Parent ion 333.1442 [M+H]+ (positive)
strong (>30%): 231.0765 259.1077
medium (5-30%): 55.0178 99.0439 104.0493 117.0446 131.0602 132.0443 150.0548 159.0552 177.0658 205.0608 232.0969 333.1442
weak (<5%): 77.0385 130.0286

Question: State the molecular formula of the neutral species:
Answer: C17H20N2O5
Question: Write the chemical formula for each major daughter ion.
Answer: 259.1077 C14H15N2O3+, 231.0765 C12H11N2O3+, 131.0602 C8H7N2+
Question: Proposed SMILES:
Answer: CCOC(=O)C(CC)c1cc2n(c(=O)c1C#N)CCC21OCCO1
Question: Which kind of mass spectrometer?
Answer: Orbitrap ID-X, MSn scans merged into one pseudo-MS2
Question: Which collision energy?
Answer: stepped or merged NCE 20/30/40/60
